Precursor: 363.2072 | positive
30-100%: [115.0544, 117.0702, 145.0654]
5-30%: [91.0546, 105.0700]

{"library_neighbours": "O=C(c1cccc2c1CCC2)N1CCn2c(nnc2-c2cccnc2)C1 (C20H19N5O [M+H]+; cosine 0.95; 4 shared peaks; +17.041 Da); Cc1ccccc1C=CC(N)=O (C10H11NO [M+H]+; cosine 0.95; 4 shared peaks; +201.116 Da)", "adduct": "[M+H-H2O]+", "formula": "C23H28N2O3", "smiles": "Cc1ccc(CC(CO)CNC(=O)CNC(=O)c2ccc3c(c2)CCC3)cc1", "instrument": "Bruker timsTOF Pro 2", "collision_energy": "60 eV", "ccs": "195.6"}
